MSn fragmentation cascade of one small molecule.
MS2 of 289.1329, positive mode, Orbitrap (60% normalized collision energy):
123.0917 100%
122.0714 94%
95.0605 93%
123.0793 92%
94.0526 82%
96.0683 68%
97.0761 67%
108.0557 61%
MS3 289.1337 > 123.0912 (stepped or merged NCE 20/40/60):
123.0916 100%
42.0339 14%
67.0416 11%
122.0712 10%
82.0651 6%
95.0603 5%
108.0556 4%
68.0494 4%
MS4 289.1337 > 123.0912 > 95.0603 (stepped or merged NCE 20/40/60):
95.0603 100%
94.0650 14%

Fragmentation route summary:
C11H21N4O3S+ -(C4H10N2O3S)-> C7H11N2+ -(C2H4)-> C5H7N2+
Q: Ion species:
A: [M+H]+
Q: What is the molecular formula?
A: C11H20N4O3S
Q: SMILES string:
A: Cc1nn(C)cc1C(C)NS(=O)(=O)N1CCOCC1
